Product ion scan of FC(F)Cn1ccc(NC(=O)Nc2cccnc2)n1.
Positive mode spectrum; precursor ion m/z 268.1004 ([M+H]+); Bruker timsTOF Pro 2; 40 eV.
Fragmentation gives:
strong (>30%): 121.040 [C6H5N2O+] 148.069 [C5H8F2N3+]
medium (5-30%): 81.046 128.063
weak (<5%): 83.049 95.061 111.036
CCS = 158.0
